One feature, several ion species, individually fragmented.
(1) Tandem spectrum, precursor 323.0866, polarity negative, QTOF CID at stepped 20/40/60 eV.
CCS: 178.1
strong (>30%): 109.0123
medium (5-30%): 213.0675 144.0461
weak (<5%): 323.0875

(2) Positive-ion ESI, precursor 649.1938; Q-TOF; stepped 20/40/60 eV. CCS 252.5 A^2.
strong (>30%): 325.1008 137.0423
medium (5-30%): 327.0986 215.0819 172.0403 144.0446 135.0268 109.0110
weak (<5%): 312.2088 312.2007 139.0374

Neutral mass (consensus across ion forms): 324.0939 from 323.0866 as [M-H]-, 324.0933 from 649.1938 as [2M+H]+
formula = C18H16N2O2S
fragments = from the [2M+H]+ precursor, 325.1008 C18H17N2O2S+, 215.0819 C12H11N2O2+, 172.0403 C10H6NO2+, 137.0423 C8H9S+, 135.0268 C8H7S+
smiles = O=C(NCCSc1ccccc1)c1cc2ccccc2c(=O)[nH]1
